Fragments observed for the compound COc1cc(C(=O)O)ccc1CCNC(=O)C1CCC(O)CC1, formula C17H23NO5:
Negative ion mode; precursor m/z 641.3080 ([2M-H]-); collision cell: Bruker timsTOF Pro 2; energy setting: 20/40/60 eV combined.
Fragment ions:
s, over 30% at m/z 320.152 [C17H22NO5-].
m, 5 to 30% at m/z 142.088 [C7H12NO2-] 274.145 [C16H20NO3-].
w, up to 5% at m/z 121.066 [C8H9O-] 140.071 [C7H10NO2-] 276.162 [C16H22NO3-].
